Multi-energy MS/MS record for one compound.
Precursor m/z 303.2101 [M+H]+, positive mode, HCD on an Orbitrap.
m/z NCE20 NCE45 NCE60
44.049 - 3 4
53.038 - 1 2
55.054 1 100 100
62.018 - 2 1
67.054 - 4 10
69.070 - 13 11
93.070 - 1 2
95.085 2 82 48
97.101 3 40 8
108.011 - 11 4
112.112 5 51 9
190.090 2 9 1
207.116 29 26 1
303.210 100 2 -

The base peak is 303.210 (C15H31N2O2S+) when the collision energy is low and 55.054 (C4H7+) when it is high.
Peak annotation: 207.116 C8H19N2O2S+, 112.112 C7H14N+, 108.011 C2H6NO2S+, 97.101 C7H13+, 95.085 C7H11+, 69.070 C5H9+, 55.054 C4H7+
What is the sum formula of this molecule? C15H30N2O2S
Inferred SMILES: CC(NCC1CCCCC1NS(C)(=O)=O)C1CCCC1
